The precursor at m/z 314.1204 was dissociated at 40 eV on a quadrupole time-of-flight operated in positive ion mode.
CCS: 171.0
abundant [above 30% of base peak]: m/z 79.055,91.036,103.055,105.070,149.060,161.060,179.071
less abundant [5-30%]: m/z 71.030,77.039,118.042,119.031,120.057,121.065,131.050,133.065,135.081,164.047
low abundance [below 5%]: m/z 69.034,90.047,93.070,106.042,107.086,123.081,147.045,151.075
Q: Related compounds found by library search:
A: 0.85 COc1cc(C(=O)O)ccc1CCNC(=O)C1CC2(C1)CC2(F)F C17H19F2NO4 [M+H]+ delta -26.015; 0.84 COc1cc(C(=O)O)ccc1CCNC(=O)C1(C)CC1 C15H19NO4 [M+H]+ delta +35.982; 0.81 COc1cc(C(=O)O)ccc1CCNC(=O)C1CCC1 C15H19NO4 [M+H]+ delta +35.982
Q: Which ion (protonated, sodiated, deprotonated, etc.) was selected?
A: [M+H]+
Q: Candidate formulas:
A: C15H17F2NO4 (+1.8 ppm), C12H24ClNO4S (+5.3 ppm), C9H20ClN5O5 (-6.9 ppm); 43 CHNOPSFCl formulas within 10 ppm
Q: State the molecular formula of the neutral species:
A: C15H17F2NO4
Q: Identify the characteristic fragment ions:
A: 77.039 = phenyl
Q: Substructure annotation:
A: carboxylic acid; amide; methoxy; benzene ring
Q: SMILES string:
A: COc1cc(C(=O)O)ccc1CCNC(=O)C1(C)CC1(F)F
